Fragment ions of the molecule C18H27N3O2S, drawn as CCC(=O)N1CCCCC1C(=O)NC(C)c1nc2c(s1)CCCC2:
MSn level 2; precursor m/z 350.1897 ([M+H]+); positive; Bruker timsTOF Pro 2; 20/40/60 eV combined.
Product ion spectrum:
Large [> 30 %] | 168.103, 140.108, 84.081
Medium [5–30 %] | 350.190, 166.069
Ion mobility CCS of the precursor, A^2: 181.8
